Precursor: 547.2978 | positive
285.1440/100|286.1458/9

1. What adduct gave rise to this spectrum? [2M+Na]+
2. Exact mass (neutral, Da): 262.1542
3. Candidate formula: C12H18N6O
4. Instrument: Bruker timsTOF Pro 2
5. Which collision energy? 40 eV
6. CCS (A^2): 245.8
